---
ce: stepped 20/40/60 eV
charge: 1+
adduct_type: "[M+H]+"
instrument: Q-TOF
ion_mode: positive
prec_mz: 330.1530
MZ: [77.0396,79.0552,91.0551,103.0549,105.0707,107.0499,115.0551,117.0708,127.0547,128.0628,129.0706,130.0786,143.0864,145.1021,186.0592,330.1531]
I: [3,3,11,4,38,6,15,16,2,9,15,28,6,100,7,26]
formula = C19H23NO2S
smiles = Cc1ccccc1C1CC(NCc2ccc(S(C)(=O)=O)cc2)C1
name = N-[(4-methanesulfonylphenyl)methyl]-3-(2-methylphenyl)cyclobutan-1-amine
